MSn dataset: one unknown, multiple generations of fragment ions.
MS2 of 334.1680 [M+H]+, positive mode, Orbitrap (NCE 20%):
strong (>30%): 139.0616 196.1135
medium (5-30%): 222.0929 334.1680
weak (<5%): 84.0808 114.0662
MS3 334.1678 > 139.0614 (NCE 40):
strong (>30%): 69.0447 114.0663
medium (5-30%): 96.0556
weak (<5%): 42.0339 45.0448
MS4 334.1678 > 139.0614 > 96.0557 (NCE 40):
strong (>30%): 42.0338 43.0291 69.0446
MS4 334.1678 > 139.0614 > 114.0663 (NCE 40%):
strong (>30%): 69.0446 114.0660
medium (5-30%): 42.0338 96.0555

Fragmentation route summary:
C16H21FN5O2+ -(C11H14FNO)-> C5H7N4O+ -(CHNO)-> C4H6N3+
FORMULA: C16H20FN5O2
SMILES: C1CC(COc2ccc(F)cc2)N(C(=O)NCc2ncn(C)n2)C1
